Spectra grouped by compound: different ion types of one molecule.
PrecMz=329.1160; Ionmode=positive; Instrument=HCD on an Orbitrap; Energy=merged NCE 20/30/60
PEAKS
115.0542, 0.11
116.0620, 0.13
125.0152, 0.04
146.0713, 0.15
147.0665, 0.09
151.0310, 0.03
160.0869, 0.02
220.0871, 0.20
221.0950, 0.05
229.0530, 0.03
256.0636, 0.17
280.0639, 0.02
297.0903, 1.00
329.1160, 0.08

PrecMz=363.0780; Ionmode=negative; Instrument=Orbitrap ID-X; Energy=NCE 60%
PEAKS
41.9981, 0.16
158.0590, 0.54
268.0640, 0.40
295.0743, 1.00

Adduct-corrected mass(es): 328.1087 from 329.1160 as [M+H]+, 328.1086 from 363.0780 as [M+Cl]-.
Formula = C17H17ClN4O
Fragments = from the [M+H]+ precursor, 297.0903 C16H14ClN4+, 147.0665 C7H7N4+, 125.0152 C7H6Cl+, 116.0620 C9H8+, 115.0542 C9H7+
Name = N-[2-(3-Chlorophenyl)-2-methoxypropyl]pyrido[3,4-d]pyrimidin-4-amine
Smiles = COC(C)(CNc1ncnc2cnccc12)c1cccc(Cl)c1
